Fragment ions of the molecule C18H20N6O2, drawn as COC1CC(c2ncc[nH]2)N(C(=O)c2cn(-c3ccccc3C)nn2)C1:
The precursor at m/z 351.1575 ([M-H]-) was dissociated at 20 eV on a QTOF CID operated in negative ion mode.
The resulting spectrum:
    323.160/16% [C17H19N6O-]
    323.151/100%
    224.108/12%
    224.081/26% [C13H10N3O-]
    166.096/15%
    117.044/6% [C7H5N2-]
